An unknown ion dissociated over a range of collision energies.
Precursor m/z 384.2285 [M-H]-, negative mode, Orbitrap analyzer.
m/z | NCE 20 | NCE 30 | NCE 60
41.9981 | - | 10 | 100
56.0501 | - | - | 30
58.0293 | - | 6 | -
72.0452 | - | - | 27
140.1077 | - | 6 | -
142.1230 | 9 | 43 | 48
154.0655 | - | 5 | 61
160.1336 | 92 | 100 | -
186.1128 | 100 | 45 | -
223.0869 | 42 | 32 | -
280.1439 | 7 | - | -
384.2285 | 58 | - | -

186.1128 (C9H16NO3-) rules the low-energy spectrum, and 41.9981 (CNO-) rules the high-energy one.
{"formula": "C22H31N3O3", "smiles": "CC(NC(=O)NC(CO)CC(O)C(C)(C)C)c1ccc(-c2ccncc2)cc1"}
